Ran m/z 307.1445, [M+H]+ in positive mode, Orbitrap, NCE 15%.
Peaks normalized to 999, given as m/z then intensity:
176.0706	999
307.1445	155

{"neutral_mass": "306.1368", "precursor_ion": "C19H19N2O2+", "fragments": "176.0706 C10H10NO2+", "formula": "C19H18N2O2", "rdbe": "12", "groups": "lactam, alcohol, benzene ring, indole", "smiles": "Cn1cc(C2c3ccccc3C(=O)N2CCO)c2ccccc21"}
